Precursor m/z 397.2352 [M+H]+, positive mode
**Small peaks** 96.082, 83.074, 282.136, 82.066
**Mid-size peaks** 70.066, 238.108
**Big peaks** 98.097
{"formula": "C21H28N6O2", "smiles": "CN1CCC(Nc2ccccc2NC(=O)c2ccnc(N3CCOCC3)n2)CC1", "instrument": "Bruker timsTOF Pro 2", "collision_energy": "60 eV", "ccs": "201.3"}
